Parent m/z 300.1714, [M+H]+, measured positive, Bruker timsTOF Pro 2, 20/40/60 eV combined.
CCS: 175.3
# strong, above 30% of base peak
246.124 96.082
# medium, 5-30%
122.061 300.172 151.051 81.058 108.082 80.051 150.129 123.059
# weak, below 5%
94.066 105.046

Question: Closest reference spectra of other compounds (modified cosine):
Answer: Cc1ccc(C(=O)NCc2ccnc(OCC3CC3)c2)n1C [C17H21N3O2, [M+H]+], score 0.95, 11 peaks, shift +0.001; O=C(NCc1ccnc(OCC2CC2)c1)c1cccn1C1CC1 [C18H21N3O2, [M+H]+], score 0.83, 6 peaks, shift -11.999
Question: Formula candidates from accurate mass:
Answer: C11H27Cl2N5 (-0.8 ppm), C17H21N3O2 (+2.5 ppm), C15H26NO3P (-3.0 ppm), C14H25ClF3N (+4.6 ppm), C12H27FNO4P (-6.9 ppm); 22 CHNOPSFCl formulas within 10 ppm
Question: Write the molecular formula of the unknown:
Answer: C17H21N3O2
Question: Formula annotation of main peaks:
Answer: 246.124 C13H16N3O2+; 122.061 C7H8NO+; 96.082 C6H10N+
Question: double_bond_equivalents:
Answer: 9
Question: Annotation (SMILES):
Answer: c1(C)ccn(C)c1C(=O)NCc1ccnc(OCC2CC2)c1
